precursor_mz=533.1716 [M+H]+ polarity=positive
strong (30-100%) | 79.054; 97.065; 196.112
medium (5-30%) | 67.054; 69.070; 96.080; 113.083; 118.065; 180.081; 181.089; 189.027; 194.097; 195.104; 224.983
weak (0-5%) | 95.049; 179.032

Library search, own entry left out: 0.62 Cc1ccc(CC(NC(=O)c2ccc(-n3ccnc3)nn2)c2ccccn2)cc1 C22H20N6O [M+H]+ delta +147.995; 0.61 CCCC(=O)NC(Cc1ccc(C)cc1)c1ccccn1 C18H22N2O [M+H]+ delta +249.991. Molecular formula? C27H27F3N2O4S. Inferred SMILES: O=S(=O)(NC1CCCC(N2c3ccccc3CCc3ccccc32)C1O)c1ccc(OC(F)(F)F)cc1. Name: SMAP-2. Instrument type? Orbitrap ID-X. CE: 60% (normalized).
